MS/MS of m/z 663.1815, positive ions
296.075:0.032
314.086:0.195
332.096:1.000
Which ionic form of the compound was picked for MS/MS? [2M+H]+. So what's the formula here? C17H17NO4S. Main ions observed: 332.096 C17H18NO4S+, 296.075 C17H14NO2S+. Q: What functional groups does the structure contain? carboxylic acid; amide; benzene ring; thiophene. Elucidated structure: O=C(O)c1cccc(CCNC(=O)c2cc3c(s2)CCOC3)c1. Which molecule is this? 3-[2-({4H,6H,7H-thieno[3,2-c]pyran-2-yl}formamido)ethyl]benzoic acid. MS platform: Bruker timsTOF Pro 2. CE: 20 eV. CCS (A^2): 241.6.
